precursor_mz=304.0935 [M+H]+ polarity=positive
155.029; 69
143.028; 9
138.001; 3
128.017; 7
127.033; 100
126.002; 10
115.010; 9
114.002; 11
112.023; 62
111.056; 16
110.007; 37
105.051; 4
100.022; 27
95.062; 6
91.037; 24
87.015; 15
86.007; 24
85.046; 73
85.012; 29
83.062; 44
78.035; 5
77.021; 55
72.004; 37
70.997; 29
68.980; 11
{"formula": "C12H15F2N3O2S", "fragments": "91.037 C4H5F2+, 85.046 C5H6F+, 77.021 C3H3F2+", "groups": "amide, thiazole", "smiles": "O=C(CC1CC(F)(F)C1)NCc1nc(C)c(C(N)=O)s1", "name": "2-{[2-(3,3-difluorocyclobutyl)acetamido]methyl}-4-methyl-1,3-thiazole-5-carboxamide", "instrument": "Bruker timsTOF Pro 2", "collision_energy": "60 eV", "ccs": "165.9"}
